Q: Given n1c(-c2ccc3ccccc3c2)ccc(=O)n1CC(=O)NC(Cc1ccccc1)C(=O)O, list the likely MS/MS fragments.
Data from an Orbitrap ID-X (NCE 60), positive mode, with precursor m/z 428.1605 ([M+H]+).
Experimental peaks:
idx | mass/charge | Abundance | label
----- | ----- | ----- | -----
1 | 156.080 | 12 | 
2 | 165.070 | 7 | 
3 | 167.073 | 4 | 
4 | 169.052 | 28 | C11H7NO+
5 | 178.078 | 6 | 
6 | 179.085 | 11 | 
7 | 180.080 | 34 | 
8 | 190.065 | 12 | 
9 | 192.080 | 4 | 
10 | 193.088 | 4 | 
11 | 195.067 | 5 | 
12 | 206.083 | 7 | C14H10N2+
13 | 207.091 | 44 | C14H11N2+
14 | 208.075 | 7 | 
15 | 217.076 | 6 | C15H9N2+
16 | 235.086 | 100 | C15H11N2O+
